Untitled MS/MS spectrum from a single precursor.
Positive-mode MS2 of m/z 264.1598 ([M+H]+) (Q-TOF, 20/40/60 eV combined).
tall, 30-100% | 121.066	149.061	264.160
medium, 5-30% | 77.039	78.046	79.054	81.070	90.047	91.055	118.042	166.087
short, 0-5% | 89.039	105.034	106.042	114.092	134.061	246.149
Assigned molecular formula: C15H21NO3. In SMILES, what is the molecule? C(NC1CCCC1CO)c1ccc(C(=O)OC)cc1.
